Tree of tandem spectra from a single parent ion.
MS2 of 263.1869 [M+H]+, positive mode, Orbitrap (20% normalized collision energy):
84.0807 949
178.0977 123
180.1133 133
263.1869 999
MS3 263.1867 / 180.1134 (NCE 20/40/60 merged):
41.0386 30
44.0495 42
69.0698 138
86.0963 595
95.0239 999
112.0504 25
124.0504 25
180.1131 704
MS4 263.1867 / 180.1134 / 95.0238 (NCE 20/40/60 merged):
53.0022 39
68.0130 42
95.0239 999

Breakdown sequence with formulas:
C14H23N4O+, minus C5H9N gives C9H14N3O+, minus C5H11N gives C4H3N2O+
formula	C14H22N4O
smiles	CC1(CNC(=O)c2cnn(C3CCCNC3)c2)CC1
